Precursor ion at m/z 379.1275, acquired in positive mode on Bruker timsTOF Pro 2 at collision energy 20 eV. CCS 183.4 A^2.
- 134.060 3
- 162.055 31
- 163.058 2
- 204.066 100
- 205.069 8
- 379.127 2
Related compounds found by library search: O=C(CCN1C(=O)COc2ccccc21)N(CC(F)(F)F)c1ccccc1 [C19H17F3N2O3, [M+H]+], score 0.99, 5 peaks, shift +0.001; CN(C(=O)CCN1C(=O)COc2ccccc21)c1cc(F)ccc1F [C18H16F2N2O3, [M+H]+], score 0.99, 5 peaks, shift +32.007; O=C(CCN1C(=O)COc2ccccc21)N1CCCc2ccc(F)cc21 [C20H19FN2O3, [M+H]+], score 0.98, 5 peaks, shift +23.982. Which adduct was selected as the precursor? [M+H]+. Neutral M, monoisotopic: 378.1191. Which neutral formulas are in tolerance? C12H26O11S (+1.7 ppm), C19H17F3N2O3 (+2.9 ppm), C13H19FN4O8 (+4.1 ppm), C18H23N2O3PS (+9.3 ppm); 137 CHNOPSFCl formulas within 10 ppm. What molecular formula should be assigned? C19H17F3N2O3. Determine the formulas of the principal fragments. 204.066 C11H10NO3+, 162.055 C9H8NO2+. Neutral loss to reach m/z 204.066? C8H8F3N. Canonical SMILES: O=C(CCN1C(=O)COc2ccccc21)N(CC(F)F)c1ccc(F)cc1.
